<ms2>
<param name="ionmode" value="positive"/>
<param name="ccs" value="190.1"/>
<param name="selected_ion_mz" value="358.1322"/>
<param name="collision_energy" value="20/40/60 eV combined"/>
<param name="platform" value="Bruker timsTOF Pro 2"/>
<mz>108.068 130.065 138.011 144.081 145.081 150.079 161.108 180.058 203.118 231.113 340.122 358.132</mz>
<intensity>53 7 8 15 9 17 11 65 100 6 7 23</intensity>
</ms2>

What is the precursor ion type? [M+H]+
Determine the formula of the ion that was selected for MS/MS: C19H21ClN3O2+
Main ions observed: 203.118 C12H15N2O+, 180.058 C10H11ClN+, 161.108 C10H13N2+, 144.081 C10H10N+, 108.068 C6H8N2+
Q: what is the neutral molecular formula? C19H20ClN3O2
What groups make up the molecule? amide, lactam, aniline nitrogen, benzene ring, aryl chloride
Which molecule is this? N-(4-{[1-(2-chlorophenyl)-2-oxopiperidin-3-yl]amino}phenyl)acetamide
Annotated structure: CC(=O)Nc1ccc(NC2CCCN(c3ccccc3Cl)C2=O)cc1
